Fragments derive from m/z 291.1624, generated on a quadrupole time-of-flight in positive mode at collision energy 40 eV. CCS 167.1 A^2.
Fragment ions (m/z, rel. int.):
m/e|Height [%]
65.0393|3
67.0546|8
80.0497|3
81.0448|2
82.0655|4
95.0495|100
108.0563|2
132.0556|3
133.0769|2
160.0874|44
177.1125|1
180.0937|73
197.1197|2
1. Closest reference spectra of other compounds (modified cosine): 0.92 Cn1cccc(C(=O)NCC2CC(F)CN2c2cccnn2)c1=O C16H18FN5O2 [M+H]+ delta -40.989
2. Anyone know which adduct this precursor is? [M+H]+
3. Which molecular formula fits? C15H19FN4O
4. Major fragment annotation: 180.0937 C9H11FN3+; 160.0874 C9H10N3+; 132.0556 C7H6N3+; 95.0495 C6H7O+; 82.0655 C5H8N+; 67.0546 C5H7+
5. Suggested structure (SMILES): C1(CNC(=O)C2=CCCC2)CC(F)CN1c1cccnn1
